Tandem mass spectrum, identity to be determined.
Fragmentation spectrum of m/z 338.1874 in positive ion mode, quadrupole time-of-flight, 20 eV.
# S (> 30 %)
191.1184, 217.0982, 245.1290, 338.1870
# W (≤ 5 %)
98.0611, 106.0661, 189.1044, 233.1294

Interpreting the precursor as [M+H]+ gives M = 338.1874 - 1.0073, i.e. 337.1801 Da.
28 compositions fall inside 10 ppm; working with C20H23N3O2 (+3.3 ppm; RDBE 11).
Which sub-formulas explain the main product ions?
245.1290 C14H17N2O2+, loss of C6H7N
233.1294 C13H17N2O2+, loss of C7H7N
217.0982 C12H13N2O2+, loss of C8H11N
191.1184 C11H15N2O+, loss of C9H9NO
Assign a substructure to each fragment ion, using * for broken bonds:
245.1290 *CCC(C(*)=O)N(C)C(=O)Nc1c(C)cccc1C
233.1294 *CC(C(*)=O)N(C)C(=O)Nc1c(C)cccc1C
217.0982 *C(=O)N(C)C1CCN(c2ccccc2)C1=O
191.1184 *N(C)C1CCN(c2ccccc2)C1=O
Output: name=1-(2,6-dimethylphenyl)-3-methyl-3-(2-oxo-1-phenylpyrrolidin-3-yl)urea; formula=C20H23N3O2; smiles=Cc1cccc(C)c1NC(=O)N(C)C1CCN(c2ccccc2)C1=O
